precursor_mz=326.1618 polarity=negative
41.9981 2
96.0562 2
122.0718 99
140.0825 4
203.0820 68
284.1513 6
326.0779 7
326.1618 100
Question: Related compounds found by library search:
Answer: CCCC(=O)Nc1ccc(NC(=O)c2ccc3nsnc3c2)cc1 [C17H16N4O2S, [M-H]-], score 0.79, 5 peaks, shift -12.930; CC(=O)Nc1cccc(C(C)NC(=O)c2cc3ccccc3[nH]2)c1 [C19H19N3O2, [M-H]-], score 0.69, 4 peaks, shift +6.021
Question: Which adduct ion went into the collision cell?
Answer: [M-H]-
Question: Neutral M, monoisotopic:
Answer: 327.1695
Question: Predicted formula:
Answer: C17H21N5O2
Question: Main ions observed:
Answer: 284.1513 C15H18N5O-, 203.0820 C11H11N2O2-, 122.0718 C6H8N3-
Question: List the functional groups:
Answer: amide, benzene ring
Question: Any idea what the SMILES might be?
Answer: CCc1nc(C(C)NC(=O)c2ccc3c(c2)CCN3C(C)=O)n[nH]1
Question: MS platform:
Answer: Orbitrap ID-X
Question: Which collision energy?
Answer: NCE 20%
